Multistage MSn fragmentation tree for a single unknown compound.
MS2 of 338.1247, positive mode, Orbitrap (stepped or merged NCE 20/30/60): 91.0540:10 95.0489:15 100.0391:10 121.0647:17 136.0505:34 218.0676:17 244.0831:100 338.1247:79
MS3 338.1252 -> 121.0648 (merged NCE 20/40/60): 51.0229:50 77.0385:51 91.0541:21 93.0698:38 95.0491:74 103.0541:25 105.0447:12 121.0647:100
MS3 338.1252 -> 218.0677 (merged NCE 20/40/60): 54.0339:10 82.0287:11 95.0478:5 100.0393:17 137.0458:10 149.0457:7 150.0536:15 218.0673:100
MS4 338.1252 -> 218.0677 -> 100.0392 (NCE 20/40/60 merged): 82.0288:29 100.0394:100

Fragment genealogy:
C17H16N5O3+ -(C9H7N5O2)-> C8H9O+
C17H16N5O3+ -(C8H8O)-> C9H8N5O2+
{"adduct": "[M+H]+", "formula": "C17H15N5O3", "smiles": "c1cc(Cn2cnc3c(cnn3CCOc3ccccc3)c2=O)no1"}
